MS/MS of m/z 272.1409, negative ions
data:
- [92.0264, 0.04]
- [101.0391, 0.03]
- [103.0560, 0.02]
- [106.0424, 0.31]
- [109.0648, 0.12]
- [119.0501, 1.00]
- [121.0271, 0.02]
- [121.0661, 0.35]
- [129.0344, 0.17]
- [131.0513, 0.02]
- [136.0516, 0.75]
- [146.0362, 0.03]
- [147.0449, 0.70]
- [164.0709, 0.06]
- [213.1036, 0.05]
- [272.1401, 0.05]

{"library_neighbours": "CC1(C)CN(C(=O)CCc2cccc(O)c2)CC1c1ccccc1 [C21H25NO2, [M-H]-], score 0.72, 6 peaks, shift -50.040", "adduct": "[M-H]-", "formula": "C15H19N3O2", "precursor_ion": "C15H18N3O2-", "smiles": "CCc1c(NC(=O)CCc2cccc(O)c2)cnn1C", "name": "N-(5-ethyl-1-methyl-1H-pyrazol-4-yl)-3-(3-hydroxyphenyl)propanamide", "instrument": "Bruker timsTOF Pro 2", "collision_energy": "40 eV", "ccs": "165.0"}
